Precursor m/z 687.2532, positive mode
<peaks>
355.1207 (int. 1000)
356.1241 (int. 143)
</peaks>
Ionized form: [2M+Na]+
Candidate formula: C16H20N4O2S
Write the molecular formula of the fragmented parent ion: C32H40N8NaO4S2+
MS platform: Bruker timsTOF Pro 2
CE: 20 eV
Collision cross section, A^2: 266.1
